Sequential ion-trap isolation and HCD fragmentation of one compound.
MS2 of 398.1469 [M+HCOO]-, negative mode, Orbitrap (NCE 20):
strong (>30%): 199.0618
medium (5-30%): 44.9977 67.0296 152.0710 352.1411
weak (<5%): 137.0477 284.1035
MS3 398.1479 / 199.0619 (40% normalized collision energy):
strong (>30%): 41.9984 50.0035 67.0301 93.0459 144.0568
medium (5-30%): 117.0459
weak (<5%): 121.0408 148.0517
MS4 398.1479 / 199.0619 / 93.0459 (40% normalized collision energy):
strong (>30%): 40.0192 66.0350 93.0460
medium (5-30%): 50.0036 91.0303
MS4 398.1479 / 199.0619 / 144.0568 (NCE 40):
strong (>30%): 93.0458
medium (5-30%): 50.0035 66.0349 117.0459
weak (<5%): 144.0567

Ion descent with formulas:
C19H20N5O5-, minus C9H13NO4 gives C10H7N4O-, minus C2HNO gives C8H6N3-
{"formula": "C18H19N5O3", "smiles": "COc1ccc(OC)c(NC(=O)NCc2cccnc2-n2ccnc2)c1"}
